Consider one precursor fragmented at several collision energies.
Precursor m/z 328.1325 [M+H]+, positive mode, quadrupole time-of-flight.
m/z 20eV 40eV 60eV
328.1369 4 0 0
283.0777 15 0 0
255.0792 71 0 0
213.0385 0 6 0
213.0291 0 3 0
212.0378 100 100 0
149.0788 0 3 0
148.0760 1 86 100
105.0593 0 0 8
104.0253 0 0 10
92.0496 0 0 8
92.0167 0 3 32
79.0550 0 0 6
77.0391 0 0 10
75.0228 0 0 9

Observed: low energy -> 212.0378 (C9H10NO3S+) base peak; high energy -> 148.0760 (C9H10NO+) base peak.
- Identify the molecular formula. C14H21N3O4S
- Report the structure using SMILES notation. S(=O)(=O)(c1ccc(C(=O)NC(C)C(=O)NCC)cc1)N(C)C
